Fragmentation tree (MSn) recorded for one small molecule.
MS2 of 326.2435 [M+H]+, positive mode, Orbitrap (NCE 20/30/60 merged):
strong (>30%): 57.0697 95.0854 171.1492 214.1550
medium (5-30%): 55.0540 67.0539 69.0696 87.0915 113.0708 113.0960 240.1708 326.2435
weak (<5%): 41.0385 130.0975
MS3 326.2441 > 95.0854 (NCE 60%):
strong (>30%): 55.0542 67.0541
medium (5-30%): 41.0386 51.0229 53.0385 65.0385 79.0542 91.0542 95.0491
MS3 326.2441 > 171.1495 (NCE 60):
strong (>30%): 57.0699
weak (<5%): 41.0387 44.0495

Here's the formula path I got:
C17H32N3O3+ -(C10H21N3O3)-> C7H11+
C17H32N3O3+ -(C8H13NO2)-> C9H19N2O+
1. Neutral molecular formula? C17H31N3O3
2. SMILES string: CC1(C)CC(NC(=O)N2CCN(C(=O)C(C)(C)C)CC2)CCO1
